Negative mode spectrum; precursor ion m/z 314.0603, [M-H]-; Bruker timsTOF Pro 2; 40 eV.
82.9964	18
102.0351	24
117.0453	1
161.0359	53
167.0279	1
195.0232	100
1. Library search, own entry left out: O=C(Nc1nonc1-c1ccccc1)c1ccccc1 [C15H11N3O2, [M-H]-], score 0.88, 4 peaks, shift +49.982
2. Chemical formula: C15H13N3O3S
3. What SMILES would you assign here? c1(=O)onc(-c2ccccc2)n1CC(=O)NCc1cccs1
